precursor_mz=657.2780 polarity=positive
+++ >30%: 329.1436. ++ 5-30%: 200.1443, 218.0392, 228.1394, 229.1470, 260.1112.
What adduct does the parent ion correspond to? [2M+H]+. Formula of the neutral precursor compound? C17H20N4OS. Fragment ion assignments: 329.1436 C17H21N4OS+; 260.1112 C15H18NOS+; 228.1394 C15H18NO+; 218.0392 C10H8N3OS+; 200.1443 C14H18N+. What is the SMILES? O=C(c1ccc(CSc2nnc[nH]2)cc1)N1CCCC1C1CC1. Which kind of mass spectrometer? Bruker timsTOF Pro 2. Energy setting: stepped 20/40/60 eV. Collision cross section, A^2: 254.9.
